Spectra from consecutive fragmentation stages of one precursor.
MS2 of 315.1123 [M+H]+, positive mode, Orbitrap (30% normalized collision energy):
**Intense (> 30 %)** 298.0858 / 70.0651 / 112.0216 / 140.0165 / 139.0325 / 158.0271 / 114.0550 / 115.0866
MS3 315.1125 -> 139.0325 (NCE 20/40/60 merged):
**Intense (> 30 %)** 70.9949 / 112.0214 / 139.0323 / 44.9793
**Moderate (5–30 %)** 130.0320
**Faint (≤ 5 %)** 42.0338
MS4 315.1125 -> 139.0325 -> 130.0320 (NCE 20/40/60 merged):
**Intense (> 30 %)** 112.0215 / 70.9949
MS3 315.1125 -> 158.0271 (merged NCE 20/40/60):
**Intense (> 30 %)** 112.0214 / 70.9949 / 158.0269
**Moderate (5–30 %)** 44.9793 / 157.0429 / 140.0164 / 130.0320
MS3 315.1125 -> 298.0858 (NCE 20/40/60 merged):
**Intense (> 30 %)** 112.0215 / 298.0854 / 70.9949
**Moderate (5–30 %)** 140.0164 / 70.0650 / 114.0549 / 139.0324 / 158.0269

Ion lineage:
C12H19N4O4S+ -(C6H12N2O4)-> C6H7N2S+
C12H19N4O4S+ -(H3N)-> C12H16N3O4S+
1. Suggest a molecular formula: C12H18N4O4S
2. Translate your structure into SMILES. Cc1nc(CC(=O)NC(CCCNC(N)=O)C(=O)O)cs1
